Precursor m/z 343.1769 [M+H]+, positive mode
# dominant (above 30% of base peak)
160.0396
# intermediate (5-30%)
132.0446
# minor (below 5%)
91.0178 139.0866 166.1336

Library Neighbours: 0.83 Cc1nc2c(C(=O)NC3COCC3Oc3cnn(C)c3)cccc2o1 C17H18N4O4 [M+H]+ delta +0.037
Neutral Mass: 342.1692
Candidate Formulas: C18H22N4O3 (+1.3 ppm), C16H24F2N4S (+1.9 ppm), C12H23N8O2P (+4.3 ppm), C14H18N10O (+9.1 ppm), C13H20F2N8O (-9.3 ppm); 49 CHNOPSFCl formulas within 10 ppm
Formula: C18H22N4O3
Precursor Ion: C18H23N4O3+
Fragments: 160.0396 C9H6NO2+, 132.0446 C8H6NO+
Groups: amide; urea; benzene ring; piperidine
Smiles: Cc1nc2c(C(=O)N3CCC(N4CCCNC4=O)CC3)cccc2o1
Instrument: Bruker timsTOF Pro 2
Collision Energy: 40 eV
Ccs: 175.3
